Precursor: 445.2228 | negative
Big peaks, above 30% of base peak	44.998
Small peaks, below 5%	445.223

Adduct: [M+HCOO]-
Formula: C24H32O5
Precursor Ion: C25H33O7-
Class: Steroids and steroid derivatives / Pregnane steroids
Name: deprodone propionate
Smiles: C1C(O)C2C(CCC3=CC(=O)C=CC32C)C2CCC(OC(=O)CC)(C(C)=O)C12C
Instrument: Orbitrap ID-X
Collision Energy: NCE 20
